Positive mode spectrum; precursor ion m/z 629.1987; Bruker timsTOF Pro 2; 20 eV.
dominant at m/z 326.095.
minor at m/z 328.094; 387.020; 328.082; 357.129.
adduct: [2M+Na]+
neutral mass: 303.1041
formula: C15H17N3O2S
